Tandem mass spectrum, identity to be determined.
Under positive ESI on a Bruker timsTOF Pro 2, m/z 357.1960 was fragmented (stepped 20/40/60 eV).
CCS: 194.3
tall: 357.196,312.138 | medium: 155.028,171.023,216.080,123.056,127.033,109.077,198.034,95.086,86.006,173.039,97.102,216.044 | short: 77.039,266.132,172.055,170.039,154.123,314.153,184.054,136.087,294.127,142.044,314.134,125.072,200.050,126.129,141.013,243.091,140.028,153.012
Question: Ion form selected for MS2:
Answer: [M+H]+
Question: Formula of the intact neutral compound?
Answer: C16H28N4O3S
Question: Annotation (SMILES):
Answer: Cc1nn(CC(=O)NCC2CCCCC2)c(C)c1S(=O)(=O)N(C)C
